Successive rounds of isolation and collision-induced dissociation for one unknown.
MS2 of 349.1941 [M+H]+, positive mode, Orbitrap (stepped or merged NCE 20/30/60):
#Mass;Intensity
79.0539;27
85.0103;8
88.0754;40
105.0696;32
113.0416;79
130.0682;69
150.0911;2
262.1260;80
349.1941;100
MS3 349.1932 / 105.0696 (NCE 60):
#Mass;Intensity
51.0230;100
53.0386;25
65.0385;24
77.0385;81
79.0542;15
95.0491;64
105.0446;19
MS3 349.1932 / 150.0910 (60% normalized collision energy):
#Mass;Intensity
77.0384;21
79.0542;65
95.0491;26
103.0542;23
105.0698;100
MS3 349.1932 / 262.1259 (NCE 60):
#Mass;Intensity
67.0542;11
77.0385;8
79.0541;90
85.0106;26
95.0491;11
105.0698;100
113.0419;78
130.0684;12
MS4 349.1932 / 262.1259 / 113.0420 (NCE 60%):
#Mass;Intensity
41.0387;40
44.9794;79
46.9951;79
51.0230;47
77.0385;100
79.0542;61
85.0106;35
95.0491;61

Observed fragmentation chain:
C19H29N2O2S+, minus C11H20N2O2S gives C8H9+
C19H29N2O2S+, minus C10H17NOS gives C9H12NO+
C19H29N2O2S+, minus C4H9NO gives C15H20NOS+, minus C9H11NO gives C6H9S+
Elemental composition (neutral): C19H28N2O2S
What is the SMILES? Cc1cccc(CC(=O)NCC2(N3CCOCC3)CCSCC2)c1
